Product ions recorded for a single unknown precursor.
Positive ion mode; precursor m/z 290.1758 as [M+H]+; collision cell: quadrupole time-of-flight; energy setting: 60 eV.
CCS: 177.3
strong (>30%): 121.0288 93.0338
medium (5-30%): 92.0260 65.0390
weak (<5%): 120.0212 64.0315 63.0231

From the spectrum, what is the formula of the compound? C17H23NO3. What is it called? 3-[(3-methylbut-2-en-1-yl)oxy]-N-[(oxolan-3-yl)methyl]benzamide. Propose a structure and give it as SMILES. CC(C)=CCOc1cccc(C(=O)NCC2CCOC2)c1.
